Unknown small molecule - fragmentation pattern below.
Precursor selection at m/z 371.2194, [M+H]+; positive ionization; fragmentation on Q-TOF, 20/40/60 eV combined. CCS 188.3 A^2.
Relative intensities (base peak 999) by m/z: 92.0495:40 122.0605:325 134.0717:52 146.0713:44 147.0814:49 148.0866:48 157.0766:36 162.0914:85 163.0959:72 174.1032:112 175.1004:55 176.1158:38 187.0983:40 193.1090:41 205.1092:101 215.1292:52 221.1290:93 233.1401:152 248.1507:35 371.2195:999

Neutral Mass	370.2117
Precursor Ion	C19H27N6O2+
Fragments	233.1401 C12H17N4O+, 174.1032 C10H12N3+, 122.0605 C7H8NO+
Formula	C19H26N6O2
Rdbe	10
Groups	amide, methoxy, secondary amine, pyridine, pyrrolidine, pyrimidine
Smiles	CNC(=O)c1nc(C)c(C)c(N2CCC(NCc3cncc(OC)c3)C2)n1
